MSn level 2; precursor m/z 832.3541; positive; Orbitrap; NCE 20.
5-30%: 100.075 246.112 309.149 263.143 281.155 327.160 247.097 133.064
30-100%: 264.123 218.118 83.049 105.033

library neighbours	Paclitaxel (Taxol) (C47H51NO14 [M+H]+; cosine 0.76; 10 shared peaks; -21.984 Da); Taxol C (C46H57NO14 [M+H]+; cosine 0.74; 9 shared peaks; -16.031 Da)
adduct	[M+H]+
neutral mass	831.3466
formula	C45H53NO14
fragments	264.123 C14H18NO4+, 218.118 C13H16NO2+, 105.033 C7H5O+, 100.075 C5H10NO+, 83.049 C5H7O+
diagnostic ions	105.033 = benzoyl
smiles	CC=C(C)C(=O)NC(c1ccccc1)C(O)C(=O)OC1CC2(O)C(OC(=O)c3ccccc3)C3C4(OC(C)=O)COC4CC(O)C3(C)C(=O)C(OC(C)=O)C(=C1C)C2(C)C
name	Cephalomannine
main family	Taxaceae
